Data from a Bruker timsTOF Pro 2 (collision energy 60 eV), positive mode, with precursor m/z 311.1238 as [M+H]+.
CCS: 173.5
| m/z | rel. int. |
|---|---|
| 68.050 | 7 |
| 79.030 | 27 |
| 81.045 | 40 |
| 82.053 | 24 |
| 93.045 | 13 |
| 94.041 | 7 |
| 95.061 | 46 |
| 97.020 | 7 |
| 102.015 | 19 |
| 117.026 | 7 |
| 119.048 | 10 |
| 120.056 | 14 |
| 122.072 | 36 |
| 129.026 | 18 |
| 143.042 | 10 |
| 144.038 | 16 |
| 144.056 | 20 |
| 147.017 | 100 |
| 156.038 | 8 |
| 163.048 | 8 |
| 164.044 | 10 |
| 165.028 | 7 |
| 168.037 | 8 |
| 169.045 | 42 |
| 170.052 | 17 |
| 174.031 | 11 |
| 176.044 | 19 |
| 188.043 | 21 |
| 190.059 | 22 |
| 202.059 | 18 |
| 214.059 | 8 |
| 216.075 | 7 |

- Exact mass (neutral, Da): 310.1154
- What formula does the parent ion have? C13H14F3N6+
- Base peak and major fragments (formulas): 147.017 C5H2F3N2+, 122.072 C6H8N3+, 81.045 C4H5N2+
- Label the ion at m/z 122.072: C6H8N3+
- Anyone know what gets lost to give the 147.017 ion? C8H12N4
- Neutral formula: C13H13F3N6
- Degrees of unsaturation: 9
- What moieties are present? aniline nitrogen; piperazine; pyrimidine; trifluoromethyl
- Please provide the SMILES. FC(F)(F)c1ccnc(N2CCN(c3cnccn3)CC2)n1
- Exam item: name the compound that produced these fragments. 2-[4-(pyrazin-2-yl)piperazin-1-yl]-4-(trifluoromethyl)pyrimidine
